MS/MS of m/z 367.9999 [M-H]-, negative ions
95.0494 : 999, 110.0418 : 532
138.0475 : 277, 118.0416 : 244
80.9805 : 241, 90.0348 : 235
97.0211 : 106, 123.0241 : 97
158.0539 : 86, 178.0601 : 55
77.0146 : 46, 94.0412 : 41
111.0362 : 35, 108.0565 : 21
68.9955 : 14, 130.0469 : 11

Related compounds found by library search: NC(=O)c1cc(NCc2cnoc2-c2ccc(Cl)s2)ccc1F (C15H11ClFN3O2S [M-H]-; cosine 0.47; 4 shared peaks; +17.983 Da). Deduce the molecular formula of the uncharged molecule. C11H10F3N3O4S2. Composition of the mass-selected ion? C11H9F3N3O4S2-. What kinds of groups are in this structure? carboxylic acid; sulfonamide; thiophene; pyrazole; trifluoromethyl. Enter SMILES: C(F)(F)(F)Cn1nc(NS(=O)(=O)c2cc(C(=O)O)cs2)cc1C. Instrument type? Bruker timsTOF Pro 2. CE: 60 eV. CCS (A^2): 164.9.
